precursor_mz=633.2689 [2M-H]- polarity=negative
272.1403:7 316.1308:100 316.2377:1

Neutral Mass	317.1376
Formula	C16H19N3O4
Fragments	316.1308 C16H18N3O4-; 272.1403 C15H18N3O2-
Smiles	COc1cc(NC(=O)c2cn(C(C)C)nc2C)ccc1C(=O)O
Name	2-methoxy-4-[3-methyl-1-(propan-2-yl)-1H-pyrazole-4-amido]benzoic acid
Instrument	Bruker timsTOF Pro 2
Collision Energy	20 eV
Ccs	251.9
